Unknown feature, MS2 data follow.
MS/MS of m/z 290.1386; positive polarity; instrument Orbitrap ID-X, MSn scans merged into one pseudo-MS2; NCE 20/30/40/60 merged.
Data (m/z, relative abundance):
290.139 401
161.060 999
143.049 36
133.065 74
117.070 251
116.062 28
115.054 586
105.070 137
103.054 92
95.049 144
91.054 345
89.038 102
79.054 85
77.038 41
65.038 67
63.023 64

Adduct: [M+H]+
Formula: C16H19NO4
Smiles: O=C(O)C1CCCCN1C(=O)c1cccc2c1COCC2
